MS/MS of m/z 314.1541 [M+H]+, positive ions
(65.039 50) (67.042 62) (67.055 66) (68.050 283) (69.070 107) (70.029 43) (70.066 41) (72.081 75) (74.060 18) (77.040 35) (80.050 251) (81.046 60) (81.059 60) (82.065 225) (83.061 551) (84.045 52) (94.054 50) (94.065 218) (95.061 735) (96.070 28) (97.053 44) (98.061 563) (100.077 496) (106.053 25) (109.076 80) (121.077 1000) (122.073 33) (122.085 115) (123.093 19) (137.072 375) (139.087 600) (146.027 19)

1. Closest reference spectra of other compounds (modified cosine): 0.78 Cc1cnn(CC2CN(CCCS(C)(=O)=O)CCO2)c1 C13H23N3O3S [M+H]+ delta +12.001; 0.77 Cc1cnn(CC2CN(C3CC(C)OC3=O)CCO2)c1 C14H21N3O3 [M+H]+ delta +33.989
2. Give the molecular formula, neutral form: C14H23N3O3S
3. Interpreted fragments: 139.087 C7H11N2O+; 121.077 C7H9N2+; 98.061 C5H8NO+; 95.061 C5H7N2+; 83.061 C4H7N2+
4. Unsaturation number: 5
5. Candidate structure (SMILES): Cc1cnn(CC2CN(S(=O)(=O)CC3CCC3)CCO2)c1
6. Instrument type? Bruker timsTOF Pro 2
7. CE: 60 eV
8. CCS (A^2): 169.8
